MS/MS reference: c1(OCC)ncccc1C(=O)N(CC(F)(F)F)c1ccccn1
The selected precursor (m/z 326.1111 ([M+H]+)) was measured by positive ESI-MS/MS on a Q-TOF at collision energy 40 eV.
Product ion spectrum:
large (over 30%): m/z 122.0243
medium (5 to 30%): m/z 94.0299	150.0560	177.0640
small (up to 5%): m/z 124.0400	157.0582
